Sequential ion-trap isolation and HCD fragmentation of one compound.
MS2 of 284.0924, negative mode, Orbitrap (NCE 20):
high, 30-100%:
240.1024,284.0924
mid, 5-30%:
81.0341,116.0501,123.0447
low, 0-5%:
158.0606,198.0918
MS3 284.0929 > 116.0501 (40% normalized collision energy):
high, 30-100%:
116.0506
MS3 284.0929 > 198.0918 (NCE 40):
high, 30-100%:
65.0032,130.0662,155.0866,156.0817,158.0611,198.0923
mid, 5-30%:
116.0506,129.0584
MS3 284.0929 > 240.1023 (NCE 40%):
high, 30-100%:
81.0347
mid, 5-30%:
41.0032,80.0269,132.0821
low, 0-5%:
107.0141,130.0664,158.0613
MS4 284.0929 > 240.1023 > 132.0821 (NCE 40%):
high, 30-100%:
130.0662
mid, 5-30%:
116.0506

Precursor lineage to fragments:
C16H14NO4- -(C8H8O4)-> C8H6N-
C16H14NO4- -(C3H2O3)-> C13H12NO-
C16H14NO4- -(CO2)-> C15H14NO2- -(C6H4O2)-> C9H10N-
Adduct: [M-H]-
Formula: C16H15NO4
Smiles: Cc1ccc(C(=O)N2CC(CC(=O)O)c3ccccc32)o1
